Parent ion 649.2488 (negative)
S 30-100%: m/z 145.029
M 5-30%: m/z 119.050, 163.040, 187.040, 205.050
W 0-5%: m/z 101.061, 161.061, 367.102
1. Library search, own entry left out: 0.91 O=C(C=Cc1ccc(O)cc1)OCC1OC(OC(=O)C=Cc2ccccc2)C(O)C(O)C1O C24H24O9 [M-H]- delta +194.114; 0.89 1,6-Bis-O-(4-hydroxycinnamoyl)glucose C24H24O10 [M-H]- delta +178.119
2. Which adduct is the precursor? [M-H]-
3. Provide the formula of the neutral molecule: C32H42O14
4. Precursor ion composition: C32H41O14-
5. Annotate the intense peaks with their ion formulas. 205.050 C11H9O4-, 187.040 C11H7O3-, 163.040 C9H7O3-, 145.029 C9H5O2-, 119.050 C8H7O-
6. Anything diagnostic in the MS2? 163.040 = coumarate
7. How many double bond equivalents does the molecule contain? 12
8. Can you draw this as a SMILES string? C(OC(C)=O)C1(O)CCC2C(COC3OC(CO)C(O)C(O)C3OC(=O)C=Cc3ccc(O)cc3)=COC(OC(=O)CC(C)C)C21
9. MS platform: Orbitrap ID-X
10. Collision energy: NCE 30
